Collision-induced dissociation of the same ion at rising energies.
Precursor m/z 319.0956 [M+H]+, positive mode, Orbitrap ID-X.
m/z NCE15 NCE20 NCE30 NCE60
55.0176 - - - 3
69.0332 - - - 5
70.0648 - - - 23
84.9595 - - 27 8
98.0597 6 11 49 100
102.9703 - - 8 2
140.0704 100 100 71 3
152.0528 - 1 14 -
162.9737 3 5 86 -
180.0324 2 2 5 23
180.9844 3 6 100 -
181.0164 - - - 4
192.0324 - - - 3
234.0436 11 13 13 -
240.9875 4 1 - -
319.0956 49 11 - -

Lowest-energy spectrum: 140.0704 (C7H10NO2+) on top. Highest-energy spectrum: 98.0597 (C5H8NO+) on top.
- Annotate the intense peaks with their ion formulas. 234.0436 C11H9ClN3O+, 180.0324 C8H7ClN3+, 140.0704 C7H10NO2+, 98.0597 C5H8NO+, 70.0648 C4H8N+
- MolecularFormula: C15H15ClN4O2
- Structure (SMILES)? c1cc(NC(=O)CCN2CCCC2=O)nc2ncc(Cl)cc12
